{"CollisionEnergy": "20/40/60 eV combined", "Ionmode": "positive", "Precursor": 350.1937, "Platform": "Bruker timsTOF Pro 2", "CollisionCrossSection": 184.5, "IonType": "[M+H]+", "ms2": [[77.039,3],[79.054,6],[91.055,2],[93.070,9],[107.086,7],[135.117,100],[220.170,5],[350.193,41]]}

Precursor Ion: C20H26F2NO2+
Formula: C20H25F2NO2
Rdbe: 8
Name: N-[1-(2,4-difluorophenoxy)propan-2-yl]adamantane-1-carboxamide
Smiles: CC(COc1ccc(F)cc1F)NC(=O)C12CC3CC(CC(C3)C1)C2
